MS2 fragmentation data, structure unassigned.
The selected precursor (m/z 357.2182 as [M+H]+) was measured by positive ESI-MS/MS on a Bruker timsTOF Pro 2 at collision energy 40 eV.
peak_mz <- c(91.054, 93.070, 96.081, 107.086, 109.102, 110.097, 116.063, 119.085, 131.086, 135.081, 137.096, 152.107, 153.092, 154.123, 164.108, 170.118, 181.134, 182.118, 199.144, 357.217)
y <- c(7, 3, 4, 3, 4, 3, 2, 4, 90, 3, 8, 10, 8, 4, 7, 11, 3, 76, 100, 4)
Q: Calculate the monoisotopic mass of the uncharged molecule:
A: 356.2100
Q: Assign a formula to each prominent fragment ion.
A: 199.144 C10H19N2O2+; 182.118 C10H16NO2+; 170.118 C9H16NO2+; 152.107 C9H14NO+; 131.086 C10H11+
Q: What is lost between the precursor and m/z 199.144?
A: C11H10O
Q: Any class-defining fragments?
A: 91.054 = benzyl/tropylium
Q: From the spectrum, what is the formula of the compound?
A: C21H28N2O3
Q: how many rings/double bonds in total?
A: 9
Q: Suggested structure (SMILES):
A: O=C(Cc1ccc2c(c1)CCC2)N1CCC(C2OCCC2C(N)=O)CC1
Q: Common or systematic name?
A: (2R,3S)-2-{1-[2-(2,3-dihydro-1H-inden-5-yl)acetyl]piperidin-4-yl}oxolane-3-carboxamide
